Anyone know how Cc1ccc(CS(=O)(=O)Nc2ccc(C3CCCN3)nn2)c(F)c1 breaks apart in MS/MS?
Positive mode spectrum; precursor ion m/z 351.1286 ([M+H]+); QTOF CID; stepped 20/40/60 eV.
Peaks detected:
77.0387:8[C6H5+] 96.0558:16[C4H6N3+] 103.0545:13[C8H7+] 123.0608:100[C8H8F+] 136.0874:8[C7H10N3+] 148.0872:8[C8H10N3+] 165.1141:11 218.1093:19 258.1406:14 270.1406:18 287.1672:26 351.1287:49[C16H20FN4O2S+]
CCS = 179.7
